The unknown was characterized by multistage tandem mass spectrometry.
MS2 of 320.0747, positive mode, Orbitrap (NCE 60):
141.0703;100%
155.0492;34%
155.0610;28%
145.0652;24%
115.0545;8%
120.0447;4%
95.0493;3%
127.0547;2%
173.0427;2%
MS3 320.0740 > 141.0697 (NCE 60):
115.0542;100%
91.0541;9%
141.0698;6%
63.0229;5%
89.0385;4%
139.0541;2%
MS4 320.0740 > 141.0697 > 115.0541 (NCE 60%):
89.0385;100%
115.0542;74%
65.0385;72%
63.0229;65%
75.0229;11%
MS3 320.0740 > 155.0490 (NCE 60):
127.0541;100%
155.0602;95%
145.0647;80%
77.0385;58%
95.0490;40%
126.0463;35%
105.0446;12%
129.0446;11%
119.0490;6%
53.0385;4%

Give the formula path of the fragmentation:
C19H14NO2S+ -(C8H5NO2S)-> C11H9+ -(C2H2)-> C9H7+
C19H14NO2S+ -(C8H7NOS)-> C11H7O+
- Which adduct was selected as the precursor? [M+H]+
- Elemental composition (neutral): C19H13NO2S
- Give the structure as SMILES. O=C(CSc1nc2ccccc2o1)c1ccc2ccccc2c1
